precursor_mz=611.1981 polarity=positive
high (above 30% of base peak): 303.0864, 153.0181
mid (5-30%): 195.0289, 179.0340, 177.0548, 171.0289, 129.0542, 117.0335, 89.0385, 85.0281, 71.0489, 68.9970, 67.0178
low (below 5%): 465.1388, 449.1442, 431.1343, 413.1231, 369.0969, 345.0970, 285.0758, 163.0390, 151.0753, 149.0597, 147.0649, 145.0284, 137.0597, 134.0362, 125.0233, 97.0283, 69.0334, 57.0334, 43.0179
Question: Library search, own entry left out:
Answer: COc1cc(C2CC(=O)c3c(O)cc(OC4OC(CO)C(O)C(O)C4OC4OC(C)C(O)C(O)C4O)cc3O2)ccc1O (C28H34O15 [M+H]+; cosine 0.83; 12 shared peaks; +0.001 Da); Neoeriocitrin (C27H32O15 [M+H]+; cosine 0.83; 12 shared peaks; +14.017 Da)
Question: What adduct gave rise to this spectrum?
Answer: [M+H]+
Question: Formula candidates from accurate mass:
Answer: C19H36FN4O15P (+1.5 ppm), C28H34O15 (+1.7 ppm), C23H39N4O9PS2 (+2.0 ppm), C38H36ClFS2 (-3.7 ppm), C21H31FN6O14 (+4.3 ppm); 445 CHNOPSFCl formulas within 5 ppm
Question: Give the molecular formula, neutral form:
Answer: C28H34O15
Question: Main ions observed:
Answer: 303.0864 C16H15O6+, 177.0548 C10H9O3+, 153.0181 C7H5O4+
Question: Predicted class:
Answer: Phenylpropanoids and polyketides > Flavonoids > Flavonoid glycosides
Question: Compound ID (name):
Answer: hesperidin
Question: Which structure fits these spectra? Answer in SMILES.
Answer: COc1ccc(C2CC(=O)c3c(O)cc(OC4OC(COC5OC(C)C(O)C(O)C5O)C(O)C(O)C4O)cc3O2)cc1O
Question: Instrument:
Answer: Orbitrap ID-X, MSn scans merged into one pseudo-MS2
Question: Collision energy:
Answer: merged NCE 15/20/40/60
